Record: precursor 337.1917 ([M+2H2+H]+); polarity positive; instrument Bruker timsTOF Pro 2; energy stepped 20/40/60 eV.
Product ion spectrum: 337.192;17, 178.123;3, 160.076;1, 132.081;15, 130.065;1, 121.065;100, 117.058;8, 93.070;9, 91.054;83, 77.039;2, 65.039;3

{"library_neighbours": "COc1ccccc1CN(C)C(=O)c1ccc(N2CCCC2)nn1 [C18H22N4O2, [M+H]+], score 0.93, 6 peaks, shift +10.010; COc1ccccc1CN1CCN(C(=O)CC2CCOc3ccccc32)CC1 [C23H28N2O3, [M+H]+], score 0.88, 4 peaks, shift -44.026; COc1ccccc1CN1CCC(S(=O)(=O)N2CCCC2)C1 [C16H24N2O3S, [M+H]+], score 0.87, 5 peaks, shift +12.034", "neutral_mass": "332.1536", "candidate_formulas": "C18H21FN2O3 (-1.5 ppm), C19H25O3P (-3.0 ppm), C12H27Cl2FN4O (-4.4 ppm), C10H20N8O5 (-7.7 ppm), C15H25ClN2O4 (+8.5 ppm); 51 CHNOPSFCl formulas within 10 ppm", "formula": "C18H21FN2O3", "smiles": "CC(Oc1cccc(F)c1)C(=O)N1CCOCC1c1cccn1C"}
